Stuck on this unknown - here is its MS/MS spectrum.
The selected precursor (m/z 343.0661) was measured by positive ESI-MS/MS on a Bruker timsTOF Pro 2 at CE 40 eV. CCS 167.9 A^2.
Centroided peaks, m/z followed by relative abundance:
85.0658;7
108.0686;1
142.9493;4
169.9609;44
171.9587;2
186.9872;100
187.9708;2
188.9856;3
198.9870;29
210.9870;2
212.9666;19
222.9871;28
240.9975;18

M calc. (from [M+H]+): 343.0661 - 1.0073 = 342.0588 Da
The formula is C14H19BrN2O3 (+2.7 ppm, RDBE 6).
Interpretation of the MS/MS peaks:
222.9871 C9H8BrN2+, loss of C5H12O3
212.9666 C7H6BrN2O+, loss of C7H14O2
198.9870 C7H8BrN2+, loss of C7H12O3
186.9872 C6H8BrN2+, loss of C8H12O3
169.9609 C6H5BrN+, loss of C8H15NO3
Structural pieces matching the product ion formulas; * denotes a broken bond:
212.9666 *C(=O)Nc1ccc(Br)c(C)n1
186.9872 *Nc1ccc(Br)c(C)n1
169.9609 *c1ccc(Br)c(C)n1
In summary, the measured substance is Cc1nc(NC(=O)CCOCC2CCCO2)ccc1Br, of composition C14H19BrN2O3.
